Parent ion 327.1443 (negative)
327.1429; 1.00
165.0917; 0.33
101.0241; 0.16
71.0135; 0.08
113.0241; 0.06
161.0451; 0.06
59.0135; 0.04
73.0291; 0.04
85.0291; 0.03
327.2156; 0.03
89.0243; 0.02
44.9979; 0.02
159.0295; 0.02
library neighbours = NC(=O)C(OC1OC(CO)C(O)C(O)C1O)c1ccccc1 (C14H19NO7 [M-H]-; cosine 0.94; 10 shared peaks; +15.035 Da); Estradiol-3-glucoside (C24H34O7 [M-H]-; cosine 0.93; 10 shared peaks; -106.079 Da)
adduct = [M-H]-
candidate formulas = C16H24O7 (-1.9 ppm), C13H24F3N2O2P (-3.6 ppm), C9H24N6O5S (-4.0 ppm); 24 CHNOPSFCl formulas within 5 ppm
formula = C16H24O7
fragments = 165.0917 C10H13O2-; 161.0451 C6H9O5-; 113.0241 C5H5O3-; 101.0241 C4H5O3-; 85.0291 C4H5O2-; 73.0291 C3H5O2-; 71.0135 C3H3O2-; 59.0135 C2H3O2-
diagnostic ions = 113.0241 = hexuronic-acid or hexose ring fragment; 59.0135 = acetate or sugar cross-ring ion
rdbe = 5
smiles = CC(O)CCc1ccc(OC2OC(CO)C(O)C(O)C2O)cc1
instrument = Orbitrap ID-X
collision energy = NCE 20
